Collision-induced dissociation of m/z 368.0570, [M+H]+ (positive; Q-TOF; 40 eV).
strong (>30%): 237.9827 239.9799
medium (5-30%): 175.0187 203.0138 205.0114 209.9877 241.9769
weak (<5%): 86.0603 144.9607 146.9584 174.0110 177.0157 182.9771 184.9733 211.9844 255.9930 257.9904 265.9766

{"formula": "C16H15Cl2N3O3", "smiles": "c1(Cl)cc(Oc2cccc(C(=O)NCCCC(N)=O)n2)ccc1Cl", "name": "4-{[6-(3,4-dichlorophenoxy)pyridin-2-yl]formamido}butanamide"}
